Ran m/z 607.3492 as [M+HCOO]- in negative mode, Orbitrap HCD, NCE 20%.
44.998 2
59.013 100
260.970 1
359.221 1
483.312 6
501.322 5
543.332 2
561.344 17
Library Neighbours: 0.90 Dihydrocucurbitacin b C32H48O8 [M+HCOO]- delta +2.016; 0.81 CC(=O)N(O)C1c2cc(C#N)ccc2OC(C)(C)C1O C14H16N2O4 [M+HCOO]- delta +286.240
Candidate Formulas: C32H50O8 (+0.8 ppm), C27H51ClN4O6 (+2.3 ppm), C25H53ClF2N4O3S (+2.7 ppm); 90 CHNOPSFCl formulas within 5 ppm
Formula: C32H50O8
Class: Lipids and lipid-like molecules > Steroids and steroid derivatives > Cucurbitacins
Groups: ester, ketone, alcohol, steroid-type tetracycle
Smiles: CC(O)(C(=O)CCC(C)(C)OC(C)=O)C1C(O)CC2(C)C3CC=C4C(CC(O)C(O)C4(C)C)C3(C)C(=O)CC12C
Name: Cucurbitacin IIa
Main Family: Cucurbitaceae
